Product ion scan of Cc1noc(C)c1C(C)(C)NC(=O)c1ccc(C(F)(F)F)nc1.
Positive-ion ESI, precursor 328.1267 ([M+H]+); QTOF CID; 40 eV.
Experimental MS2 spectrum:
+++ > 30 % | 96.0815 [C6H10N+] / 138.0923 / 171.0376 / 174.0170 [C7H3F3NO+] / 191.0439 [C7H6F3N2O+]
++ 5–30 % | 80.0498 [C5H6N+] / 81.0576 / 95.0734 [C6H9N+] / 98.0606 [C5H8NO+] / 143.0425 / 146.0222 [C6H3F3N+] / 229.0590 [C10H8F3N2O+]
